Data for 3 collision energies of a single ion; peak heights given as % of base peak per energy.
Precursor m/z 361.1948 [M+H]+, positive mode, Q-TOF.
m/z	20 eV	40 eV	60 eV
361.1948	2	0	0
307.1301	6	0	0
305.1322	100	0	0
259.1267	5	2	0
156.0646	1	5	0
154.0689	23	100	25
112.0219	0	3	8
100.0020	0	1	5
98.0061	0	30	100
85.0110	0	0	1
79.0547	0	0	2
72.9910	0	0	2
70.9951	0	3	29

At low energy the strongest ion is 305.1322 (C16H21N2O2S+), but at high energy 98.0061 (C4H4NS+) outgrows it.
Question: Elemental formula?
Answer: C20H28N2O2S
Question: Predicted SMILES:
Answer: CC(C)(C)OC(=O)C(NCc1csc(C(C)(C)C)n1)c1ccccc1
